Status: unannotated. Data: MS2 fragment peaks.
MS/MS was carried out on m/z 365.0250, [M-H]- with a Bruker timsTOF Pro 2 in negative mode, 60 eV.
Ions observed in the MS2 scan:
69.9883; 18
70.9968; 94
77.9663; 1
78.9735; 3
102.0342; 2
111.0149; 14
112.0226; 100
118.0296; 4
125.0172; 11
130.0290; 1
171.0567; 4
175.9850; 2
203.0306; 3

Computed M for [M-H]-: 365.0250 + 1.0073 = 366.0323
10 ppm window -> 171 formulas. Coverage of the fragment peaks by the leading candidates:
C15H11FN2O6S +0.2 ppm, 100%
C13H13F3N2O3S2 +0.8 ppm, 100%
C11H10N8O3S2 +1.5 ppm, 100%
Coverage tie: C13H13F3N2O3S2 and C11H10N8O3S2. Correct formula C13H13F3N2O3S2, mass error +0.8 ppm, RDBE 7.
How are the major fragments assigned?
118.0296 C7H4NO-, loss of C6H8F3NO2S2
112.0226 C5H6NS-, loss of C8H6F3NO3S
111.0149 C5H5NS-, loss of C8H7F3NO3S
Record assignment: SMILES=C(Oc1ccccc1NS(=O)(=O)c1sc(C)nc1C)C(F)(F)F; formula=C13H13F3N2O3S2
